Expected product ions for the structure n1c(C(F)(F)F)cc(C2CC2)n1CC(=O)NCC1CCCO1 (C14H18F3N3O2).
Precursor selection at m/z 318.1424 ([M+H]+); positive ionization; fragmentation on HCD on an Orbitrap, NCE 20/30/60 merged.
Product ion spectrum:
strong (>30%): 318.1422 [C14H19F3N3O2+] 234.0848 [C9H11F3N3O+] 189.0631 [C8H8F3N2+] 169.0571 [C8H7F2N2+] 85.0644 [C5H9O+] 67.0539 [C5H7+]
medium (5-30%): 300.1318 [C14H17F3N3O+] 298.1365 [C14H18F2N3O2+] 246.0847 [C10H11F3N3O+] 198.0657 141.0477 119.0488 91.0540 84.0804 [C5H10N+] 81.0330 [C5H5O+] 57.0697 [C4H9+] 55.0540 [C4H7+] 43.0177 [C2H3O+] 41.0385 [C3H5+]
